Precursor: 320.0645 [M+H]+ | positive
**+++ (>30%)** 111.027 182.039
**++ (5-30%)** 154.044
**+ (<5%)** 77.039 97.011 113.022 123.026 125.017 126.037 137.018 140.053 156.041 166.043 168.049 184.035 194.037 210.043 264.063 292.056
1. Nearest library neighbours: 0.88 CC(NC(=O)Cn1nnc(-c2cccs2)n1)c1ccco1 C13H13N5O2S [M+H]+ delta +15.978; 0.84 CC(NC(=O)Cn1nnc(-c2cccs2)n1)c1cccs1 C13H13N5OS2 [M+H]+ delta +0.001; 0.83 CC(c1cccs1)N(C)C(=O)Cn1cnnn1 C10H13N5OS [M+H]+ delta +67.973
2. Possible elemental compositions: C12H12ClF6N (+3.1 ppm), C13H13N5OS2 (+3.4 ppm), C7H13ClF3N7S (-6.7 ppm); 74 CHNOPSFCl formulas within 10 ppm
3. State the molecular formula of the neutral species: C13H13N5OS2
4. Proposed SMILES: O=C(Cn1nnc(-c2cccs2)n1)NCCc1cccs1
5. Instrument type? Bruker timsTOF Pro 2
6. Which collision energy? 20 eV
7. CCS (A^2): 176.9
